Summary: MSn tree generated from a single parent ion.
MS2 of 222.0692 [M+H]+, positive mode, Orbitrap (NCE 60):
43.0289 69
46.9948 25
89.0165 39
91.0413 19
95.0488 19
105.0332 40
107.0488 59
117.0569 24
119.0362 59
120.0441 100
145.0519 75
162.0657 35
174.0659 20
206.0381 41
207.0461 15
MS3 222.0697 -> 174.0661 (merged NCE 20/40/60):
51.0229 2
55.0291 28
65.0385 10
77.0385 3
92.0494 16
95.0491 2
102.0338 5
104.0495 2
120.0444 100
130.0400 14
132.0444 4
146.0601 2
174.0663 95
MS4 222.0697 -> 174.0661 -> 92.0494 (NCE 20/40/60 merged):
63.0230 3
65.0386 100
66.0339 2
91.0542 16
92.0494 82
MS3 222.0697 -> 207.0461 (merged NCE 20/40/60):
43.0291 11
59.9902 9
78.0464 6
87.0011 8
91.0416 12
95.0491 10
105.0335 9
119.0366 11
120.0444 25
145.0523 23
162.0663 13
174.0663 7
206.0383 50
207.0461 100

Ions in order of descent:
C10H12N3OS+ -(CH4S)-> C9H8N3O+
C10H12N3OS+ -(CH3)-> C9H9N3OS+
{"formula": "C10H11N3OS", "smiles": "COc1ccccc1-c1nc(SC)n[nH]1"}
